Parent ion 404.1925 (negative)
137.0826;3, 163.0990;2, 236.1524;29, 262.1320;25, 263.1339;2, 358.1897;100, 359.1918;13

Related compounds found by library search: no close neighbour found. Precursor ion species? [M+HCOO]-. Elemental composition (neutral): C18H25N5O3. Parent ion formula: C19H26N5O5-. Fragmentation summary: 358.1897 C18H24N5O3-, 262.1320 C12H16N5O2-, 236.1524 C11H18N5O-. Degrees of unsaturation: 9. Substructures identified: amide; furan; pyrimidine. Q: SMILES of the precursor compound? Cc1ccoc1CC(=O)NC1CCOCC1Nc1cc(N(C)C)ncn1. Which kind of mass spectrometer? Bruker timsTOF Pro 2. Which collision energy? 20/40/60 eV combined. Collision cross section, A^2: 198.9.
